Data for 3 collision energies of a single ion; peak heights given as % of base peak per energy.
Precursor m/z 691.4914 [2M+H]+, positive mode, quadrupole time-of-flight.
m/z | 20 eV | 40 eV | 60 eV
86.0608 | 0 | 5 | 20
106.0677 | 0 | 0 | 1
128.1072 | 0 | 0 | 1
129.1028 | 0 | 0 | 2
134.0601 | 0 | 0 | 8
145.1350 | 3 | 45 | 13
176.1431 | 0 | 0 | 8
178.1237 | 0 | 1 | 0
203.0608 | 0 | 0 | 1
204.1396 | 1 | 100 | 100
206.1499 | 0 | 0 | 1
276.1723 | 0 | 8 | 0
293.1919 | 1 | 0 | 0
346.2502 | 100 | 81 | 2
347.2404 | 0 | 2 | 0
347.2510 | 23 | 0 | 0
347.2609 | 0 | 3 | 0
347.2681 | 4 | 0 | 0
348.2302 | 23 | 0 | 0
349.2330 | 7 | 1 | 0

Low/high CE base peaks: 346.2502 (C20H32N3O2+) / 204.1396 (C13H18NO+).
fragments: 346.2502 C20H32N3O2+, 204.1396 C13H18NO+, 86.0608 C4H8NO+
formula: C20H31N3O2
smiles: CC(=O)NC1CCCN(C(=O)c2cccc(NC(C)C(C)C)c2C)C1
